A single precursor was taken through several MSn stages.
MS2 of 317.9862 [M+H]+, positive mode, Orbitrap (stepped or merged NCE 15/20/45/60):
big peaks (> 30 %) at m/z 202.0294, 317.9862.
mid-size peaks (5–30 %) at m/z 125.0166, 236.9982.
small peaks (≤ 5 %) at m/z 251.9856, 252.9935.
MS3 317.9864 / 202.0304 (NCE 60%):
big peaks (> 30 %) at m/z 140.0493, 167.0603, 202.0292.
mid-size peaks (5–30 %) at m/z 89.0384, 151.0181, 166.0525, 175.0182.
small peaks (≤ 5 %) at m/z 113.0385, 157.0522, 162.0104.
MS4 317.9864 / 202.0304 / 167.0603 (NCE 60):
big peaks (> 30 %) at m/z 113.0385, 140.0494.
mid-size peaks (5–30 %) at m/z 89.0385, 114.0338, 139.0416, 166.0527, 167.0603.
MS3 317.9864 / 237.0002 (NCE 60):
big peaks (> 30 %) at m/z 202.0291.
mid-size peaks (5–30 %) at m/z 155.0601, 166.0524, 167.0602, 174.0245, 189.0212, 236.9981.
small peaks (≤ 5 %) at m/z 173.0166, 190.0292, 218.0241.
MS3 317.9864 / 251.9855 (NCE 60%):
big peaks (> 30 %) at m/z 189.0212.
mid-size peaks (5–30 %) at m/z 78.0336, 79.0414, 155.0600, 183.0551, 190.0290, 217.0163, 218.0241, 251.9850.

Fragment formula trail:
C11H10Cl2N3O2S+, minus ClH3NO2S gives C11H7ClN2+, minus Cl gives C11H7N2+
Which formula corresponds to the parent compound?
C11H9Cl2N3O2S
Which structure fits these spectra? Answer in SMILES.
NS(=O)(=O)c1cnccc1Nc1ccc(Cl)c(Cl)c1
